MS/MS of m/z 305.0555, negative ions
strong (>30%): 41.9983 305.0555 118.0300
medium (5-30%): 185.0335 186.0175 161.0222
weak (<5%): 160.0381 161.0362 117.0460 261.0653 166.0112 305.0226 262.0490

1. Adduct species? [M-H]-
2. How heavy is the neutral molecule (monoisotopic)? 306.0616
3. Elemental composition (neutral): C15H9F3N2O2
4. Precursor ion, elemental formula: C15H8F3N2O2-
5. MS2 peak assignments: 161.0362 C8H5N2O2-; 117.0460 C7H5N2-; 41.9983 CNO-
6. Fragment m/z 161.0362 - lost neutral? C7H3F3
7. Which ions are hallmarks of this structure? 41.9983 = cyanate
8. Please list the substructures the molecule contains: benzene ring; pyrimidine; trifluoromethyl
9. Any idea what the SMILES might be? O=c1[nH]c2ccccc2c(=O)n1-c1cccc(C(F)(F)F)c1
10. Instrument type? Orbitrap ID-X
11. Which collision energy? NCE 45
